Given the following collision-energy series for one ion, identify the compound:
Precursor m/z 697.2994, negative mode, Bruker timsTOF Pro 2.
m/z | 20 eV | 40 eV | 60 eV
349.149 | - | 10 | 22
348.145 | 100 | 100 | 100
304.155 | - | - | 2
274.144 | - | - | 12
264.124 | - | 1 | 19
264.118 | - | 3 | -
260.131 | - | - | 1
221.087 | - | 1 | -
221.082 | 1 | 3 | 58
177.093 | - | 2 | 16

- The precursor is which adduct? [2M-H]-
- Peak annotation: 348.145 C18H22NO6-; 274.144 C16H20NO3-; 264.124 C14H18NO4-; 221.082 C12H13O4-; 177.093 C11H13O2-
- Anyone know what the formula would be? C18H23NO6
- Best-matching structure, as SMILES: CC(C)(C(=O)N1CCOC(CC(=O)O)C1)c1ccc2c(c1)OCCO2
